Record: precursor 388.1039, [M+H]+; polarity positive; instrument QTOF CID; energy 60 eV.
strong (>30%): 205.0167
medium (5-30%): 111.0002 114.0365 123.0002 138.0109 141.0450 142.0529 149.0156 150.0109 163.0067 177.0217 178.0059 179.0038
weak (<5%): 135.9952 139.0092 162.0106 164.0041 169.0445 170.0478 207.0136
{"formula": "C17H17ClF3N3O2", "rdbe": "9", "smiles": "C(=O)(c1cnn(-c2cccc(Cl)c2)c1)N1CCCC(O)(C(F)(F)F)CC1"}
